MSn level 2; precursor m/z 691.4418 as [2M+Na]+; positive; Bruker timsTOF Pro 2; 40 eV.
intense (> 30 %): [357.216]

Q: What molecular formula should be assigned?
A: C19H30N2O3
Q: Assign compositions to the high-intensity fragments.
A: 357.216 C19H30N2NaO3+
